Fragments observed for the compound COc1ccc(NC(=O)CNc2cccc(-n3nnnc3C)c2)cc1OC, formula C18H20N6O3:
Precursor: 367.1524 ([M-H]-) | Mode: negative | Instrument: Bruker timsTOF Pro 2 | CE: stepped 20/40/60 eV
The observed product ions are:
mz,intensity,formula
92.0497,94,C6H6N-
122.0239,247,
145.0648,91,
146.0664,83,
149.0117,999,
158.0204,24,
158.0719,100,
164.0355,575,C8H6NO3-
309.1022,20,
324.1202,169,
367.1493,853,C18H19N6O3-
